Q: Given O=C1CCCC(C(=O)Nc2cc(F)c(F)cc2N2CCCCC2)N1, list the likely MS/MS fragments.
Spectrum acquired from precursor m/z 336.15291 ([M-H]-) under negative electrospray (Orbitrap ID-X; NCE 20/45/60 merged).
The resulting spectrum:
tall (over 30%): 219.09342, 336.15285. medium (5 to 30%): 41.99826, 96.04524, 168.05052, 211.10489, 316.14621. short (up to 5%): 108.04521, 136.02047, 142.03483, 150.02361, 156.03317, 171.05642, 213.06700, 233.07233, 234.10424.
